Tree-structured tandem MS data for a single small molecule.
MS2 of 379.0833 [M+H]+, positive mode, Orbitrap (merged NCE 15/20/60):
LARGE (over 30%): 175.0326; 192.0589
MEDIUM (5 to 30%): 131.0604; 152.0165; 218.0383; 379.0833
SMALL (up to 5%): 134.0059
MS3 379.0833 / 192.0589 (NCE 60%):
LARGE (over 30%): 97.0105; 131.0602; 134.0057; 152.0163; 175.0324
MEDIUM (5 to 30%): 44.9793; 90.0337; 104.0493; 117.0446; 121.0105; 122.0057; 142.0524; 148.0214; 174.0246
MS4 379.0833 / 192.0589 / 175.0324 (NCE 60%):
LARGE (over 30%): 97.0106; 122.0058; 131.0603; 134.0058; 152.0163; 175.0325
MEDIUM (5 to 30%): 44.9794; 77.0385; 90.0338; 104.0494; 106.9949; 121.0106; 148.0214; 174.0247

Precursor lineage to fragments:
C17H14F3N4OS+, minus C8H4F3NO gives C9H10N3S+, minus H3N gives C9H7N2S+
Best-fit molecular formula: C17H13F3N4OS. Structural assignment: O=C(NCc1nccnc1-c1ccsc1)Nc1ccc(C(F)(F)F)cc1.
